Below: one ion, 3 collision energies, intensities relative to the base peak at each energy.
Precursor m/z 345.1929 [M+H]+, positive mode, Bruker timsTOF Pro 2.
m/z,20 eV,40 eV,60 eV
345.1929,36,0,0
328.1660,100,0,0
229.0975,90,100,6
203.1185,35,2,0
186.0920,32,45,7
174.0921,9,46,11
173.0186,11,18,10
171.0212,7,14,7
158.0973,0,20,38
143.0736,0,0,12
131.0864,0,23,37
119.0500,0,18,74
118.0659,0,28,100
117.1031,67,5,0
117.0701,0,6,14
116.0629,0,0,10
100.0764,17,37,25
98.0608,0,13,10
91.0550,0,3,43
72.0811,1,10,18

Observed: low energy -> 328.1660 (C18H22N3O3+) base peak; high energy -> 118.0659 (C8H8N+) base peak.
Formula: C18H24N4O3
Smiles: Cc1ccc(-c2nc(CCNC(=O)NCC(C)(C)C(N)=O)co2)cc1
